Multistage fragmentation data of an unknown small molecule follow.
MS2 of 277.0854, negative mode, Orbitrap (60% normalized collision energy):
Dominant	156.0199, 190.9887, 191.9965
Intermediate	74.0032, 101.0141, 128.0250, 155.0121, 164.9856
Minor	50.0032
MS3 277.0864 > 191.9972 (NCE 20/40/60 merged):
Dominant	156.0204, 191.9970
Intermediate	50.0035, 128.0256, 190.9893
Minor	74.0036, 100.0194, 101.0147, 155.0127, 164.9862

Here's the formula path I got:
C13H14ClN4O- -(C5H11N)-> C8H3ClN3O-
1. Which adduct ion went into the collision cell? [M-H]-
2. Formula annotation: C13H15ClN4O
3. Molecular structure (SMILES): CN(CC1CC1)C(=O)Nc1ccc(Cl)c2cn[nH]c12
